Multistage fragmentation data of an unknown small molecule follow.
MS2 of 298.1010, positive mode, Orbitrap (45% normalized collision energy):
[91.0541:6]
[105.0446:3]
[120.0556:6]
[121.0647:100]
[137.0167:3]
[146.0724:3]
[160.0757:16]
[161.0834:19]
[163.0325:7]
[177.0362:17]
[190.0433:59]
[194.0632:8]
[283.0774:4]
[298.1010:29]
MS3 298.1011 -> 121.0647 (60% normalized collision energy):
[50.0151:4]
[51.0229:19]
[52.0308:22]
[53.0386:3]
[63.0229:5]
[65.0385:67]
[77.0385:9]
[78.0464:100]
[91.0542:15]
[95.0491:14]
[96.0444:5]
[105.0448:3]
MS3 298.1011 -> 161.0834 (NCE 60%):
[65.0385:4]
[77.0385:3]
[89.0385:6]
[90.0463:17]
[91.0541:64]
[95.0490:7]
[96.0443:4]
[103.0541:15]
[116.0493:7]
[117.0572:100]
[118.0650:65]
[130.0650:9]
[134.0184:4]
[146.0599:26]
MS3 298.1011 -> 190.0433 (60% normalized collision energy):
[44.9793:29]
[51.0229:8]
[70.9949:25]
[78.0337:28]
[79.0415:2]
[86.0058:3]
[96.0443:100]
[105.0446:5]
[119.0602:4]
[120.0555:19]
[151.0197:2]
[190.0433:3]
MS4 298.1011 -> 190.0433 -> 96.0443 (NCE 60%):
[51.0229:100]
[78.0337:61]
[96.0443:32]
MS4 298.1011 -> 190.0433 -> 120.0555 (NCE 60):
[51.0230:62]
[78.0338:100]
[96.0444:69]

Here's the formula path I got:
C16H16N3OS+ -(C8H7N3S)-> C8H9O+
C16H16N3OS+ -(C7H8O)-> C9H8N3S+
ADDUCT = [M+H]+
FORMULA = C16H15N3OS
SMILES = COc1cccc(Cc2csc(Nc3ccccn3)n2)c1
